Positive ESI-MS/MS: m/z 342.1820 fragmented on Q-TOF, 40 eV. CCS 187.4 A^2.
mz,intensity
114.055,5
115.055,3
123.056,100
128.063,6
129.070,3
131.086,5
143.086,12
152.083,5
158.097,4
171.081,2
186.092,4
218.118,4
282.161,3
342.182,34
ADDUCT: [M+H]+
FORMULA: C19H23N3O3
SMILES: COC(=O)C1(c2ccccc2)CCN(C(=O)c2cc(C)nn2C)CC1
